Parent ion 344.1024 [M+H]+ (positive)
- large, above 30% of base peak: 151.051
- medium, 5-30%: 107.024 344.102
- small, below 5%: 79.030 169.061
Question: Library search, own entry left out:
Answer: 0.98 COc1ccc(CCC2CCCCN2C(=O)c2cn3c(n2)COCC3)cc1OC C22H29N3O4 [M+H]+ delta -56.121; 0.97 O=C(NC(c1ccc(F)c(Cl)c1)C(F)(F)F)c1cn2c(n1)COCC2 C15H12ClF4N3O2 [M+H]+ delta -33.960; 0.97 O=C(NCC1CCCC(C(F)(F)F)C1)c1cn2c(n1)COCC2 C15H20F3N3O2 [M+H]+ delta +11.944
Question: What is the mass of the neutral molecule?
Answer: 343.0944
Question: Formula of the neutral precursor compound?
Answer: C15H13F4N3O2
Question: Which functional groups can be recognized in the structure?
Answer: amide; benzene ring; imidazole; aryl fluoride
Question: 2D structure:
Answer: O=C(NC(c1cc(F)ccc1F)C(F)F)c1cn2c(n1)COCC2
Question: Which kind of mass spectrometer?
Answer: Bruker timsTOF Pro 2
Question: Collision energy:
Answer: 20/40/60 eV combined
Question: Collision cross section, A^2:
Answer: 180.6
